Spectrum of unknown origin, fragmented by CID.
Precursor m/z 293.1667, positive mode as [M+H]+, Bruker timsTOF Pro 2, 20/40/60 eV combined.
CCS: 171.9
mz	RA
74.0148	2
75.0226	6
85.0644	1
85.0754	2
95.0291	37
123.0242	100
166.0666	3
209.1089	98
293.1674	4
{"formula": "C16H21FN2O2", "smiles": "CCC(C)C(=O)N1CCN(C(=O)c2ccc(F)cc2)CC1"}
